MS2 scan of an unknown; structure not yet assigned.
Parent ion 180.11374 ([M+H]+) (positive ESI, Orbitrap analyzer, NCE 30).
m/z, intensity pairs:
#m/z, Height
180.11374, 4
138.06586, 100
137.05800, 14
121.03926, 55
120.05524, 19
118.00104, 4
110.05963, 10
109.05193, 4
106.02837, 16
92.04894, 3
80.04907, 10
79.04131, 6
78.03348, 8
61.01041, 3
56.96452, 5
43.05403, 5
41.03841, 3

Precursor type [M+H]+; M(neutral) = 180.11374 - 1.0073 = 179.1065 Da.
Exam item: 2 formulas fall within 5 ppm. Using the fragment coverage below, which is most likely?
C6H14FN3O2 -3.0 ppm, 3%
C9H13N3O +3.4 ppm, 95%
Best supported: C9H13N3O, mass error +3.4 ppm, RDBE 5.
The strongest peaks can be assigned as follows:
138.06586 C6H8N3O+, loss of propene (C3H6)
137.05800 C6H7N3O+, loss of C3H7
121.03926 C6H5N2O+, loss of C3H9N
120.05524 C6H6N3+, loss of C3H8O
106.02837 C6H4NO+, loss of C3H10N2
80.04907 C5H6N+, loss of C4H8N2O
78.03348 C5H4N+, loss of C4H10N2O
What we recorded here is iproniazid, with formula C9H13N3O and SMILES CC(C)NNC(=O)c1ccncc1.
